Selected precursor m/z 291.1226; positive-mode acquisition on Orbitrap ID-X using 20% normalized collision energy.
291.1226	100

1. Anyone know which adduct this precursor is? [M+H]+
2. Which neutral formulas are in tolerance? C16H18O5 (-0.3 ppm), C8H20ClFN4O4 (-1.3 ppm), C17H22S2 (-3.3 ppm), C9H21ClF2N4S (+3.3 ppm), C17H19FOS (+4.3 ppm); 19 CHNOPSFCl formulas within 5 ppm
3. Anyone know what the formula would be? C16H18O5
4. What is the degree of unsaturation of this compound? 8
5. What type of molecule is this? Benzopyrans
6. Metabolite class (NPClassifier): Polyketides / Chromanes
7. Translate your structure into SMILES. CC(C)(O)C1Cc2c(cc3oc(C)cc(=O)c3c2OC)O1
8. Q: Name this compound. 5-O-Methylvisamminol
9. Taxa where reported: Saposhnikovia divaricata
